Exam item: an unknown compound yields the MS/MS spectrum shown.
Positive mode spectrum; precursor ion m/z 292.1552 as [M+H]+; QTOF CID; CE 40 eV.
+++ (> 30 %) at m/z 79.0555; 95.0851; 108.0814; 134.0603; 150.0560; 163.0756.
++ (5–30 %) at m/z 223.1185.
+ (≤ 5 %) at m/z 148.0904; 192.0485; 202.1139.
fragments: 150.0560 C8H8NO2+; 134.0603 C8H8NO+; 108.0814 C7H10N+
formula: C16H21NO4
rdbe: 7
groups: carboxylic acid, amide, benzene ring
smiles: Cc1cc(NC(=O)C2C(C)OC(C)C2C)ccc1C(=O)O
